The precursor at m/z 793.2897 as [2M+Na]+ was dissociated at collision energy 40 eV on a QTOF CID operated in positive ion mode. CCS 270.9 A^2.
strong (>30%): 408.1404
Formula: C19H22F3NO4
